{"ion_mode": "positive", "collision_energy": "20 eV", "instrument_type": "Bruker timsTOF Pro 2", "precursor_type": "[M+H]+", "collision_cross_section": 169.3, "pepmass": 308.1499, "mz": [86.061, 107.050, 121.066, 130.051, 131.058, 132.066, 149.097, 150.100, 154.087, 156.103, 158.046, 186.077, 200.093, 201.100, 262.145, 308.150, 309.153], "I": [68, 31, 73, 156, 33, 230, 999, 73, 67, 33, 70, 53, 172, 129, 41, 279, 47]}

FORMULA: C16H21NO5
SMILES: CCC(Oc1ccccc1C)C(=O)N1CCOC(C(=O)O)C1
